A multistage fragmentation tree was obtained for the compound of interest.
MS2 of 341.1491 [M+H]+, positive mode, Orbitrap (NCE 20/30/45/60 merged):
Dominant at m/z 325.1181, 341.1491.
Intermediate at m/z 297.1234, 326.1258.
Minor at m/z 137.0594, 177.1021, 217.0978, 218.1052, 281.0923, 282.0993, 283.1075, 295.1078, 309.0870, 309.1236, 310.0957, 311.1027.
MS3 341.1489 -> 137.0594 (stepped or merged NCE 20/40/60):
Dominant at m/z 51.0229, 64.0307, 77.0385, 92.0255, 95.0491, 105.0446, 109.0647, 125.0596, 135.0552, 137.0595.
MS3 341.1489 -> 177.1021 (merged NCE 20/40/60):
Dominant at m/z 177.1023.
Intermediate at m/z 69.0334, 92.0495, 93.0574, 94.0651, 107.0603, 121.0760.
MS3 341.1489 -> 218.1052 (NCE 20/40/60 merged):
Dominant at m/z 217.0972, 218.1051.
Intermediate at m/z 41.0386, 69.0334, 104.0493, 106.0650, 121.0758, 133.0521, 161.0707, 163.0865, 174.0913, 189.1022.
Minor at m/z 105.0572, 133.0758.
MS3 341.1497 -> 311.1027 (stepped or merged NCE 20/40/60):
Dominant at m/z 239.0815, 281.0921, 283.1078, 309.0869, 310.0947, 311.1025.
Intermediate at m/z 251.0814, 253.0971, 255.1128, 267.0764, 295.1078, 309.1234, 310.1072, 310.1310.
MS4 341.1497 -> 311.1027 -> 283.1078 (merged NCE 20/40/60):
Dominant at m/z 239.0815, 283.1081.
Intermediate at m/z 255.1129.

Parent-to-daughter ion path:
C19H21N2O4+ -(C11H12N2O2)-> C8H9O2+
C19H21N2O4+ -(C2H6)-> C17H15N2O4+ -(CO)-> C16H15N2O3+
Formula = C19H20N2O4
Smiles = COc1cc(N)c(-c2ccc3cc(OC)c(OC)cc3n2)cc1OC
